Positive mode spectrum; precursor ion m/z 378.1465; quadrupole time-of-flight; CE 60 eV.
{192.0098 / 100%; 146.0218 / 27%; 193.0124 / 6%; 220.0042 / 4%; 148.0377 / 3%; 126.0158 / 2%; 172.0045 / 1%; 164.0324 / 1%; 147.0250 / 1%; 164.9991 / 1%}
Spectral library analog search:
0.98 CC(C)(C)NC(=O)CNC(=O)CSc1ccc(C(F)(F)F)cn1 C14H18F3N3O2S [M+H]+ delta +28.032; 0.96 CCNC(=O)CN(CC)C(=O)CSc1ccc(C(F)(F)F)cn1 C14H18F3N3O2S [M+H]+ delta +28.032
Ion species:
[M+H]+
Candidate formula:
C16H22F3N3O2S
Assigned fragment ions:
220.0042 C8H5F3NOS+, 192.0098 C7H5F3NS+, 146.0218 C6H3F3N+
Predicted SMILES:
C(=O)(CSc1ccc(C(F)(F)F)cn1)N(CC)CC(=O)NC(C)(C)C
Molecule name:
N-tert-butyl-2-(N-ethyl-2-{[5-(trifluoromethyl)pyridin-2-yl]sulfanyl}acetamido)acetamide
